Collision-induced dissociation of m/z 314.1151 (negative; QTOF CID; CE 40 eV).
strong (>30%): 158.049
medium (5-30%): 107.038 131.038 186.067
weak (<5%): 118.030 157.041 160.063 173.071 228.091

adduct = [M-H]-
formula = C16H17N3O4
smiles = COc1ccc(-n2ccc(CNC(=O)C3CC3C(=O)O)n2)cc1
